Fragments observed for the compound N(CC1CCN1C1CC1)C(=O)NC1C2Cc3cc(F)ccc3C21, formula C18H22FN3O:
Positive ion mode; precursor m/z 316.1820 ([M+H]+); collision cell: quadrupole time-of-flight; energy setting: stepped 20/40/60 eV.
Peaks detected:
1) m/z=316.1826 abundance=72 id=C18H23FN3O+
2) m/z=247.1247 abundance=25 id=C14H16FN2O+
3) m/z=164.0876 abundance=100 id=C10H11FN+
4) m/z=147.0607 abundance=40 id=C10H8F+
5) m/z=146.0529 abundance=12 id=C10H7F+
6) m/z=127.0544 abundance=11 id=C10H7+
7) m/z=110.0968 abundance=20 id=C7H12N+
8) m/z=70.0655 abundance=59 id=C4H8N+
